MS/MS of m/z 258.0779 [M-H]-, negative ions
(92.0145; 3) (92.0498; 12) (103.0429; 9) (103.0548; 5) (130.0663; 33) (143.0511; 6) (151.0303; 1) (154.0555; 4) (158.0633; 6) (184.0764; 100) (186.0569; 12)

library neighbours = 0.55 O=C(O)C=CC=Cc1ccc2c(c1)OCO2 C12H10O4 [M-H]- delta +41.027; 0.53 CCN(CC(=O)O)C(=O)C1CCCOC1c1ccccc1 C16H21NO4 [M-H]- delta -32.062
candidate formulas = C7H19ClN3O3P (-0.3 ppm), C7H10F5N5 (-1.8 ppm), C14H13NO4 (+2.8 ppm), C12H18FNS2 (-5.0 ppm), C9H13F4NO3 (+7.8 ppm); 22 CHNOPSFCl formulas within 10 ppm
formula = C14H13NO4
fragments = 184.0764 C12H10NO-, 130.0663 C9H8N-, 92.0498 C6H6N-
rdbe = 9
smiles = O=C(O)CCc1ccc(NC(=O)c2ccoc2)cc1
name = 3-[4-(furan-3-amido)phenyl]propanoic acid
instrument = Bruker timsTOF Pro 2
collision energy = 40 eV
ccs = 163.4
